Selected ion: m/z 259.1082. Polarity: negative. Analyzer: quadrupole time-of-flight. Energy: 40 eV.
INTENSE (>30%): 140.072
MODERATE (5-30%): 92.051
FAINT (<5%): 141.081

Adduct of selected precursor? [M-H]-
Determine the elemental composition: C14H16N2O3
Key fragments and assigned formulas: 140.072 C7H10NO2-, 92.051 C6H6N-
Substructures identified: carboxylic acid; amide; pyridine
Top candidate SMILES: c1ccc(CC(=O)NC2CC(C(=O)O)C3CC23)cn1
What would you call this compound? rac-(1R,2R,4S,5S)-4-[2-(pyridin-3-yl)acetamido]bicyclo[3.1.0]hexane-2-carboxylic acid
